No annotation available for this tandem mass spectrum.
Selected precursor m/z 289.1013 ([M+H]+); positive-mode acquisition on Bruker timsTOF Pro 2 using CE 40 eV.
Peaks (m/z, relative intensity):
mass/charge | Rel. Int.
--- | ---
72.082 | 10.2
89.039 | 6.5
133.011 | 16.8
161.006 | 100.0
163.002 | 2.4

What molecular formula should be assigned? C15H16N2O2S. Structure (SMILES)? O=C(NCC(=O)N1CCCC1)c1csc2ccccc12.
